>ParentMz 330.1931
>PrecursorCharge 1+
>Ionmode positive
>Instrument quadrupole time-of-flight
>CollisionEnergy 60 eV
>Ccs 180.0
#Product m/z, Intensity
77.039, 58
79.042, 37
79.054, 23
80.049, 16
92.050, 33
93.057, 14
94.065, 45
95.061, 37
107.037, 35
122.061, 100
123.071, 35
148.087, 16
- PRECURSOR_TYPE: [M+H]+
- exact_mass_neutral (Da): 329.1852
- Which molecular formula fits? C17H23N5O2
- Propose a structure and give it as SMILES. CNC(=O)C1CN(Cc2cccc(OC)n2)CC1c1cnn(C)c1
- Compound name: (3R,4S)-1-[(6-methoxypyridin-2-yl)methyl]-N-methyl-4-(1-methyl-1H-pyrazol-4-yl)pyrrolidine-3-carboxamide
